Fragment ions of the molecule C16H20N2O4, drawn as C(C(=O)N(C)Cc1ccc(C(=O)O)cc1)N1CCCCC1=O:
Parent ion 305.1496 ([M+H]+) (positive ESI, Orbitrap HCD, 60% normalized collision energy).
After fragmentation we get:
Mass:
44.0494, 56.0493, 84.0805, 112.0754, 140.0704
intensity:
3, 8, 100, 65, 3
ion:
C2H6N+, C3H6N+, C5H10N+, C6H10NO+, C7H10NO2+
